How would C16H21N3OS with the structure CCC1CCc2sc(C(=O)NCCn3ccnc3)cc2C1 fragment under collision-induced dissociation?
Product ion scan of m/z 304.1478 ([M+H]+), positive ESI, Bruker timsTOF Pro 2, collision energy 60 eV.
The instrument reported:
77.039 (3), 79.054 (8), 91.055 (12), 97.011 (4, C5H5S+), 109.011 (10, C6H5S+), 117.070 (9), 123.027 (13, C7H7S+), 125.007 (4, C6H5OS+), 131.086 (8), 132.094 (4), 135.027 (7, C8H7S+), 136.033 (8, C8H8S+), 137.006 (23, C7H5OS+), 165.037 (6, C9H9OS+), 193.069 (100, C11H13OS+), 195.066 (6)
